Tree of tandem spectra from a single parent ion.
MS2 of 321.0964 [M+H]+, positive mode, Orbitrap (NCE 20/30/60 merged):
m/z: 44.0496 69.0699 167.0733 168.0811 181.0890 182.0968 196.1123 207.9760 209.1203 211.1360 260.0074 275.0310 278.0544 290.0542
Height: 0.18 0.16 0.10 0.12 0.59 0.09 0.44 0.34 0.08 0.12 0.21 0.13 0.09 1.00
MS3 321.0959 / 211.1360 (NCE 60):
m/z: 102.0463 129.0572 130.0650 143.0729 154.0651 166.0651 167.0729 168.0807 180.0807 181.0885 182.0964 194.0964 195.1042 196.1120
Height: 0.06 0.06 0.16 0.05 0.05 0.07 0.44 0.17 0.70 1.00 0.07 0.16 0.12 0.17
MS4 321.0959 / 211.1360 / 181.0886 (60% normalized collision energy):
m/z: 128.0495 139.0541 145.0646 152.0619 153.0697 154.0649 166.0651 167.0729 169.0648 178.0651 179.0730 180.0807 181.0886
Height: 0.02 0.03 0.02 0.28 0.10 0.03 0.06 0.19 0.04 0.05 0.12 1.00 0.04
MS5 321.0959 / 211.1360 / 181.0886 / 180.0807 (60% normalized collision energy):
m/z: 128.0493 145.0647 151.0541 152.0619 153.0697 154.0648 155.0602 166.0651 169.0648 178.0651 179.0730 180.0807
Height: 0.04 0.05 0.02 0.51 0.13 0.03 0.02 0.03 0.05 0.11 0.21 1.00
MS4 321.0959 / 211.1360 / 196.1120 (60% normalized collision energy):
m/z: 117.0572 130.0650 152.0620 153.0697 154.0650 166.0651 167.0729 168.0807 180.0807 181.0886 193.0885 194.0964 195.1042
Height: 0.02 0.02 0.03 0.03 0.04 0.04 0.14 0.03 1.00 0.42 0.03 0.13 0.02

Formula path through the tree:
C16H22BrN2+, minus CH5BrN gives C15H17N+, minus C2H6 gives C13H11N+, minus H gives C13H10N+
C16H22BrN2+, minus CH5BrN gives C15H17N+, minus CH3 gives C14H14N+
Q: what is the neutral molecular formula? C16H21BrN2. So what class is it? Indoles and derivatives / Tryptamines and derivatives. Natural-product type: Alkaloids / Tryptophan alkaloids / Simple indole alkaloids. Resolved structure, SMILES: c1(C(C)(C)C=C)[nH]c2cc(Br)ccc2c1CCNC. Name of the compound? desformylflustrabromine. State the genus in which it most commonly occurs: Flustra.
